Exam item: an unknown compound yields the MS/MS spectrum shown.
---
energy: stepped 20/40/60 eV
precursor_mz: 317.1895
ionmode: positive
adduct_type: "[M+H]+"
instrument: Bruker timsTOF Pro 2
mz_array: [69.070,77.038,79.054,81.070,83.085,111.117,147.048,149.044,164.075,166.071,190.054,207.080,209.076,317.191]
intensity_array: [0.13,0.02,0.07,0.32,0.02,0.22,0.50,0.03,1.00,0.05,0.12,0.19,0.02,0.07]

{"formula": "C15H28N2O3S", "groups": "sulfone, urea", "smiles": "CC(C)(NC(=O)NCC1CCS(=O)(=O)CC1)C1CCCC1"}
